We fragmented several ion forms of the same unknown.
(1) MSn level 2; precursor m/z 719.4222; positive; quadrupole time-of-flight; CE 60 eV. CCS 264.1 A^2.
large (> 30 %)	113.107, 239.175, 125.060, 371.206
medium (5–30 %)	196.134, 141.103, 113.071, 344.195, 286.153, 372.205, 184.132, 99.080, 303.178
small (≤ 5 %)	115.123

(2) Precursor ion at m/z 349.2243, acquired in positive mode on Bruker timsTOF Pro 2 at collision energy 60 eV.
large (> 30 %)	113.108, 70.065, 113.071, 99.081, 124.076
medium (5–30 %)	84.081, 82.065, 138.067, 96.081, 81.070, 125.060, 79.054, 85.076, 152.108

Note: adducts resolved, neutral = 348.2165 from 719.4222 as [2M+Na]+; 348.2170 from 349.2243 as [M+H]+.
- What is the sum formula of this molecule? C18H28N4O3
- Write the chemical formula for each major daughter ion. from the [2M+Na]+ precursor, 371.206 C18H28N4NaO3+, 239.175 C13H23N2O2+, 196.134 C11H18NO2+, 125.060 C7H9O2+, 113.107 C6H13N2+
- Which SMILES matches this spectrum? CC1OCCCC1C(=O)N1CCCN(Cc2noc(C3CC3)n2)CC1
